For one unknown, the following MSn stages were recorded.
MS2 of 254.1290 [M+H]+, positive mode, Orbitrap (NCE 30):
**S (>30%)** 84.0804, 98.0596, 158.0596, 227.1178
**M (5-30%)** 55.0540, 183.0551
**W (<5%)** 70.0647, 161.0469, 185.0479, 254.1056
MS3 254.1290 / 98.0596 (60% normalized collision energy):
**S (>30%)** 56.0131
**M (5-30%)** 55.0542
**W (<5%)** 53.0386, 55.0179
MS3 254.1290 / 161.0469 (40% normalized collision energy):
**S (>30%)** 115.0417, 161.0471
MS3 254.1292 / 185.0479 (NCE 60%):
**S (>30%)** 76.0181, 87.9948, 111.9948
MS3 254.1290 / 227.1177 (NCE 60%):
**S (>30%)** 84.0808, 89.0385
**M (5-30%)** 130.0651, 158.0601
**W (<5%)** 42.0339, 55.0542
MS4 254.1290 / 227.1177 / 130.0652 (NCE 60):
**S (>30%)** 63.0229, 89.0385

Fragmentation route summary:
C15H16N3O+, minus C10H8N2 gives C5H8NO+
C15H16N3O+, minus CHN gives C14H15N2O+, minus C5H7NO gives C9H8N+
{"formula": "C15H15N3O", "smiles": "N#CCn1c(C(=O)N2CCCC2)cc2ccccc21"}
